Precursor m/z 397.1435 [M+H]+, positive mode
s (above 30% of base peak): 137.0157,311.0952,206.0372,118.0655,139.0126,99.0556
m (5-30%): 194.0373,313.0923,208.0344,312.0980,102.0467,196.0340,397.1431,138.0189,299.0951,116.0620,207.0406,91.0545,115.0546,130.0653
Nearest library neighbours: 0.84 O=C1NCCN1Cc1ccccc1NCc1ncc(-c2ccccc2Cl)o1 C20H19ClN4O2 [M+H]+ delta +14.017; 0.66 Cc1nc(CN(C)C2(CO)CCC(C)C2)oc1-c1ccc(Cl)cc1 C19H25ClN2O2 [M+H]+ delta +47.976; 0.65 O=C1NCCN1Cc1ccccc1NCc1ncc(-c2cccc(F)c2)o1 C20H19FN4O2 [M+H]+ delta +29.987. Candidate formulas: C21H21ClN4O2 (+2.3 ppm), C14H26FN4O4PS (-8.6 ppm), C13H20ClF3N8O (-9.7 ppm); 157 CHNOPSFCl formulas within 10 ppm. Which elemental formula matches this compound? C21H21ClN4O2. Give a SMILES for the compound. Cc1nc(CNc2ccccc2CN2CCNC2=O)oc1-c1ccc(Cl)cc1. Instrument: Bruker timsTOF Pro 2. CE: stepped 20/40/60 eV. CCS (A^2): 196.8.
